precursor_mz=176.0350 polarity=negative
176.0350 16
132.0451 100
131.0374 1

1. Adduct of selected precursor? [M-H]-
2. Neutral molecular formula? C9H7NO3
3. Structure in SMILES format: O=C(O)c1c[nH]c2cc(O)ccc12
4. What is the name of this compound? 6-Hydroxy-1H-indole-3-carboxylic acid
5. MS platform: Orbitrap ID-X
6. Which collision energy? 20% (normalized)
